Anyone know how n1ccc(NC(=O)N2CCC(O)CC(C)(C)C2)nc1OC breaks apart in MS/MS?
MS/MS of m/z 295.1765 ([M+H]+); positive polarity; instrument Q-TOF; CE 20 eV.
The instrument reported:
m=109.101;h=27
m=126.066;h=162
m=126.128;h=63
m=127.051;h=79
m=128.071;h=23
m=144.139;h=358
m=152.046;h=459
m=170.118;h=70
m=295.177;h=1000
CCS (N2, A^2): 172.5
